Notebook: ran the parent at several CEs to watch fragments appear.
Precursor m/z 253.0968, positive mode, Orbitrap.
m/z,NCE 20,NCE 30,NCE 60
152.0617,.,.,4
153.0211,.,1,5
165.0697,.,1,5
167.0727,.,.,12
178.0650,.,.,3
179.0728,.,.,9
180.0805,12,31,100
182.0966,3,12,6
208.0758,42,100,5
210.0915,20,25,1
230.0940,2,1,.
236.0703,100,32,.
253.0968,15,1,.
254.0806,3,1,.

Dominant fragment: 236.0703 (C15H10NO2+) at low energy, 180.0805 (C13H10N+) at high energy.
{"adduct": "[M+H]+", "fragments": "236.0703 C15H10NO2+, 210.0915 C14H12NO+, 208.0758 C14H10NO+, 182.0966 C13H12N+, 180.0805 C13H10N+, 167.0727 C12H9N+", "formula": "C15H12N2O2", "smiles": "NC(=O)N1c2ccccc2CC(=O)c2ccccc21", "name": "Oxcarbazepine"}
